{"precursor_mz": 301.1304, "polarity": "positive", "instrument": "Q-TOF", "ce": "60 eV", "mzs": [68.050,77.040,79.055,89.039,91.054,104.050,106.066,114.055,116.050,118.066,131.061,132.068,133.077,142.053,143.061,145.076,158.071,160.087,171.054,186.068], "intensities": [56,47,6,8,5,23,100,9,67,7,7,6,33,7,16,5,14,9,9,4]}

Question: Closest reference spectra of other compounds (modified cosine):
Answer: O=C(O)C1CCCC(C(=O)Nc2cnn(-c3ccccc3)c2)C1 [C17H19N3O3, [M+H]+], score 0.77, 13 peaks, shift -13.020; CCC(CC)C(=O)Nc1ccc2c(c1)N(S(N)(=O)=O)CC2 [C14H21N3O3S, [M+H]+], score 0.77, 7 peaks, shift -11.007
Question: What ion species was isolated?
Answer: [M+H]+
Question: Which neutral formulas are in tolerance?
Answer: C15H16N4O3 (+2.9 ppm), C11H21FO8 (+3.6 ppm), C15H24O2S2 (+4.5 ppm), C9H18F2N4O5 (-4.7 ppm), C13H13FN8 (-5.3 ppm); 37 CHNOPSFCl formulas within 10 ppm
Question: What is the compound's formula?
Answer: C15H16N4O3
Question: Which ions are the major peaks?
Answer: 143.061 C9H7N2+; 77.040 C6H5+; 68.050 C4H6N+
Question: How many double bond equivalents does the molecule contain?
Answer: 10
Question: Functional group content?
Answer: carboxylic acid, amide, secondary amine, benzene ring, pyrrolidine, pyrazole
Question: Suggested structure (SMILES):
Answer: N1C(C(=O)O)CCC1C(=O)Nc1cnn(-c2ccccc2)c1
